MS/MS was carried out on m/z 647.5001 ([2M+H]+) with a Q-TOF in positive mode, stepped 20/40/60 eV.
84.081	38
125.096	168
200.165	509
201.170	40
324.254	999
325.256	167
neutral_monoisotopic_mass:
323.2460
Elemental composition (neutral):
C19H33NO3
Which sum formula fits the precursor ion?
C38H67N2O6+
Identify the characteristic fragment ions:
84.081 = tetrahydropyridinium (piperidine type)
Compound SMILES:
CC1(C)C(C(=O)N2CCC(OCC3CCCCO3)CC2)C1(C)C
